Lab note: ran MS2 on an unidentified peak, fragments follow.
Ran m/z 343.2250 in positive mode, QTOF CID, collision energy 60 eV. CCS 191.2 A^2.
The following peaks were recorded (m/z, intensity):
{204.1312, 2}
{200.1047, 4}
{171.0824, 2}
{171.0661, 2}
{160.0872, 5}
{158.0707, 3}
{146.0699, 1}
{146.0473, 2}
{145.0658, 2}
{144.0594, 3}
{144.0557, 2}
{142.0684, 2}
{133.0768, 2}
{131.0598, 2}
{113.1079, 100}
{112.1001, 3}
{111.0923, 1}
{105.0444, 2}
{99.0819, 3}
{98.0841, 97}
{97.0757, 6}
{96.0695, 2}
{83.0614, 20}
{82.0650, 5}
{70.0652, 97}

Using [M+H]+, the arithmetic 343.2250 - 1.0073 gives 342.2177 Da for M.
How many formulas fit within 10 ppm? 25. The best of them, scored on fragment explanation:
C15H27FN6O2 -0.7 ppm, 95%
C18H26N6O +2.7 ppm, 99%
C17H30N2O5 +6.6 ppm, 94%
C18H26N6O (+2.7 ppm, RDBE 9) gives the best fit to the product ions.
Main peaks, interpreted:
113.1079 C6H13N2+, loss of C12H14N4O
98.0841 C5H10N2+, loss of C13H17N4O
97.0757 C5H9N2+, loss of C13H18N4O
83.0614 C4H7N2+, loss of C14H20N4O
70.0652 C4H8N+, loss of C14H19N5O
Compound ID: 1-[4-(1H-indazol-4-yl)piperazin-1-yl]-2-(4-methylpiperazin-1-yl)ethan-1-one; molecular formula C18H26N6O; SMILES CN1CCN(CC(=O)N2CCN(c3cccc4[nH]ncc34)CC2)CC1
